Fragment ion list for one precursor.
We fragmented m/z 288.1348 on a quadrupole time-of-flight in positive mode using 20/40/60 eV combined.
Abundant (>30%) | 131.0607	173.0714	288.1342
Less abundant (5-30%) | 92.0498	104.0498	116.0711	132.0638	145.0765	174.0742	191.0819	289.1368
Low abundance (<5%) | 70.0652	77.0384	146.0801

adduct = [M+H]+
formula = C15H17N3O3
smiles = O=C(O)C1CCCN1C(=O)CCc1nc2ccccc2[nH]1
